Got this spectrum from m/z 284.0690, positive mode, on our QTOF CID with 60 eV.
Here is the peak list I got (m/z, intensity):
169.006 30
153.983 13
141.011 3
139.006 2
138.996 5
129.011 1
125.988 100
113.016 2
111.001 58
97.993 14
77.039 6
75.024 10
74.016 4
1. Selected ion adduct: [M+H]+
2. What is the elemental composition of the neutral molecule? C13H14ClNO4
3. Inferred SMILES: COc1cc(Cl)ccc1C(=O)NC1CC(C(=O)O)C1
4. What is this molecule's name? (1s,3s)-3-(4-chloro-2-methoxybenzamido)cyclobutane-1-carboxylic acid
